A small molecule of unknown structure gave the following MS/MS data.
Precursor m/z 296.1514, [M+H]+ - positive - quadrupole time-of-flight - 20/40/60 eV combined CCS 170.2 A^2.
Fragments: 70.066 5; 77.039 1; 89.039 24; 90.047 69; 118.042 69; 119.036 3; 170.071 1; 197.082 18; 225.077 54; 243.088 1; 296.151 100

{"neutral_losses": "C4H9N (pyrrolidine) to 225.077", "formula": "C16H17N5O", "smiles": "N#Cc1cnn(C(=O)c2ccc(CN3CCCC3)cc2)c1N"}
